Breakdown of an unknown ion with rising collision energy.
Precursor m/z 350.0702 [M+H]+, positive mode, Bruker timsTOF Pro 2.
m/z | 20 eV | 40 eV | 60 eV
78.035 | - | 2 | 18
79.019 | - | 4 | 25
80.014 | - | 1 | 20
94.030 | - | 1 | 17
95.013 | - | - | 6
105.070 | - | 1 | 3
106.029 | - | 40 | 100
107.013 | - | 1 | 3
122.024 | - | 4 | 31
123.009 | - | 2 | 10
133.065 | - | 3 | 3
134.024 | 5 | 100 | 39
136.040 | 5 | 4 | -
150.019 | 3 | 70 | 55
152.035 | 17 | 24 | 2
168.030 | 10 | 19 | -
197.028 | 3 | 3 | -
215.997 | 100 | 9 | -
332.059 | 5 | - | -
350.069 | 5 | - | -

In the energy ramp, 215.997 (C7H6NO5S+) starts as the base peak and 106.029 (C6H4NO+) ends as it.
- Can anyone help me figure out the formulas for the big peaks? 215.997 C7H6NO5S+; 152.035 C7H6NO3+; 150.019 C7H4NO3+; 134.024 C7H4NO2+; 122.024 C6H4NO2+; 106.029 C6H4NO+; 78.035 C5H4N+
- Formula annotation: C16H15NO6S
- SMILES: O=C(O)c1ccc(NS(=O)(=O)c2ccc3c(c2)CCCO3)cc1O
- Identified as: 4-(3,4-dihydro-2H-1-benzopyran-6-sulfonamido)-2-hydroxybenzoic acid
